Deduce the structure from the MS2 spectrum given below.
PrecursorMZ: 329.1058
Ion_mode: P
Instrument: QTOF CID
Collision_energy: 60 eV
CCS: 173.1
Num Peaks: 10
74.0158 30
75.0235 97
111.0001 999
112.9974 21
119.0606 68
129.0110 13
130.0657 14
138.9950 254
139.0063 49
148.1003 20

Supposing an [M+H]+ ion, M works out to 329.1058 - 1.0073 = 328.0985 Da.
At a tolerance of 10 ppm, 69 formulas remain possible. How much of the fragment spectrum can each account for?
C13H14F2N4O4 +0.6 ppm, 100%
C18H17ClN2O2 +2.0 ppm, 99%
C17H17N2O3P +2.6 ppm, 100%
C16H13FN4O3 +4.1 ppm, 100%
Coverage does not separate C18H17ClN2O2 from C13H14F2N4O4; the formula is C18H17ClN2O2 (+2.0 ppm, RDBE 11).
Interpretation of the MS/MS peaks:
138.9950 C7H4ClO+, loss of C11H14N2O
119.0606 C7H7N2+, loss of C11H11ClO2
111.0001 C6H4Cl+, loss of C12H14N2O2
75.0235 C6H3+, loss of C12H15ClN2O2
74.0158 C6H2+, loss of C12H16ClN2O2
Structural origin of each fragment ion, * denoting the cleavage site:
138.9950 *C(=O)c1cccc(Cl)c1
111.0001 *c1cccc(Cl)c1
Formula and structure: C18H17ClN2O2; CC(=O)N1CCCN(C(=O)c2cccc(Cl)c2)c2ccccc21
